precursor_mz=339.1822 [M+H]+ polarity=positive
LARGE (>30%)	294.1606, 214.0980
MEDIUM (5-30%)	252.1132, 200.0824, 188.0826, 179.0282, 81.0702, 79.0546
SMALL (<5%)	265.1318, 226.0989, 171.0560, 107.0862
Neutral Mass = 338.1743
Candidate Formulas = C19H22N4O2 (+1.9 ppm), C17H27N2O3P (-3.0 ppm), C16H32ClO3P (-8.4 ppm); 39 CHNOPSFCl formulas within 10 ppm
Formula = C19H22N4O2
Smiles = NC(=O)C1CC2CCCCC2N1c1nccc(Oc2ccccc2)n1
Instrument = Bruker timsTOF Pro 2
Collision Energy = 40 eV
Ccs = 177.2
